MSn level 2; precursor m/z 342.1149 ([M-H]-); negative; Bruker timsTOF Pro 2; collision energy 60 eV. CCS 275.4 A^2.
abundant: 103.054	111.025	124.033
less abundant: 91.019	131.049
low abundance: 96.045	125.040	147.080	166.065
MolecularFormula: C19H18FNO4. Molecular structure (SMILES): O=C(O)c1ccccc1CCC(=O)N1CCOc2cccc(F)c2C1.
